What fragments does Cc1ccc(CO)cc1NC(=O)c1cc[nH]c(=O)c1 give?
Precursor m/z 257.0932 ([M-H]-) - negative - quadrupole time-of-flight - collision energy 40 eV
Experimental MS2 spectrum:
Major: [94.029 [C5H4NO-]]
Moderate: [66.035 [C4H4N-] / 132.045 [C8H6NO-] / 221.073 [C14H9N2O-]]
Collision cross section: 172.8
